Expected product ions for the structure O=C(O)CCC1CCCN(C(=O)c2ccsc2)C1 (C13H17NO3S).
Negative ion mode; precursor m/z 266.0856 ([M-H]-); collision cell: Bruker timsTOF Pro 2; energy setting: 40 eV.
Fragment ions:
m/z	266.0882	222.0953	221.0894	194.1009	192.0485	188.1083	138.0017	120.0463	97.9833	97.0113	82.9966
height	2	6	3	24	12	2	12	2	3	6	100
label	C13H16NO3S-	C12H16NOS-	C12H15NOS-	C11H16NS-	C10H10NOS-	-	C6H4NOS-	-	-	-	C4H3S-
Ion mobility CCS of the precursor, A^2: 163.4
